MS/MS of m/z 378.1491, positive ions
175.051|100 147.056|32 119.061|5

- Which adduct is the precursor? [M+H]+
- Neutral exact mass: 377.1409
- Which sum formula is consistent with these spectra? C18H23N3O4S
- In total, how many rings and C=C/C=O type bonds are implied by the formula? 9
- What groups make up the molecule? amide, sulfone, benzene ring, imidazole
- Propose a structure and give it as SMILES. Cn1c(=O)[nH]c2ccc(C(=O)N3CCS(=O)(=O)C4(CCCCC4)C3)cc21
- MS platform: Bruker timsTOF Pro 2
- CE: 40 eV
- Collision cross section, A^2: 191.0
